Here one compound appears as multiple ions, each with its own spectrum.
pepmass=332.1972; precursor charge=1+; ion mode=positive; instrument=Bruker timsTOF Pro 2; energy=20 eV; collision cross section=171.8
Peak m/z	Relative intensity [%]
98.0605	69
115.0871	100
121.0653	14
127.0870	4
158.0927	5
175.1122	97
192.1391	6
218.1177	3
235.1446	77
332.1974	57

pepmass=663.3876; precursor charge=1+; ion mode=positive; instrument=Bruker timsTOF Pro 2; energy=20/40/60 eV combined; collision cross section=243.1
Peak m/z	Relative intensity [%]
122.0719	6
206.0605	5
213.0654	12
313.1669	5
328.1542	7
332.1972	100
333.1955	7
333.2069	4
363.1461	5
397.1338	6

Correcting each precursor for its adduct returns 331.1899 from 332.1972 as [M+H]+; 331.1902 from 663.3876 as [2M+H]+.
So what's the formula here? C18H25N3O3. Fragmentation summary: from the [M+H]+ precursor, 235.1446 C13H19N2O2+; 175.1122 C12H15O+; 121.0653 C8H9O+; 115.0871 C5H11N2O+; 98.0605 C5H8NO+. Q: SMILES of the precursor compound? COc1ccc(C2(CNC(=O)NC3CC(=O)N(C)C3)CCC2)cc1.
